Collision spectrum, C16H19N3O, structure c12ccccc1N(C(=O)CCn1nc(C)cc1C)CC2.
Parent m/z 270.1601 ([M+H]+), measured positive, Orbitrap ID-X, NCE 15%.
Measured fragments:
# MZ  rel. int.
97.076  15.9
151.087  100.0
174.092  31.8
270.160  33.1
